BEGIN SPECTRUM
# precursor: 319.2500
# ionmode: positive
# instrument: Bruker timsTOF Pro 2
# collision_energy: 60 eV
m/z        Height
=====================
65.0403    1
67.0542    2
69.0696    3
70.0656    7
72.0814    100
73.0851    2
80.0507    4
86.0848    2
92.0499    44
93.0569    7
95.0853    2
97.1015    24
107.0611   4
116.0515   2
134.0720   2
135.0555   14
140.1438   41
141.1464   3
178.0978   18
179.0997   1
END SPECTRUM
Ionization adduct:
[M+H]+
Monoisotopic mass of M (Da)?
318.2420
Precursor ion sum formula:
C18H31N4O+
MS2 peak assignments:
178.0978 C9H12N3O+, 140.1438 C9H18N+, 97.1015 C7H13+, 92.0499 C6H6N+, 72.0814 C4H10N+
Deduce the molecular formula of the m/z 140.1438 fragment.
C9H18N+
The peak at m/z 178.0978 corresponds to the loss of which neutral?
C9H19N
Based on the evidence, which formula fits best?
C18H30N4O
Rings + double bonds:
6
Can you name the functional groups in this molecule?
tertiary amine, urea, pyridine
Identify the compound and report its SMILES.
CN(C)CCN(CC1CCCCC1)C(=O)NCc1ccncc1
Name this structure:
3-(cyclohexylmethyl)-3-[2-(dimethylamino)ethyl]-1-[(pyridin-4-yl)methyl]urea
